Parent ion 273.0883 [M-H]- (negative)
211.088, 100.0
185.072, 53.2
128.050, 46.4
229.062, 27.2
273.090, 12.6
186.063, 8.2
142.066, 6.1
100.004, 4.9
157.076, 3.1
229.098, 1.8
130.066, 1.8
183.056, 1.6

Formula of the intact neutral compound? C14H14N2O4
Resolved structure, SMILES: CC(O)C(NC(=O)c1cccc2cccnc12)C(=O)O
Which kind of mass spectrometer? Bruker timsTOF Pro 2
Which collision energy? 20 eV
Collision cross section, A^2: 166.7
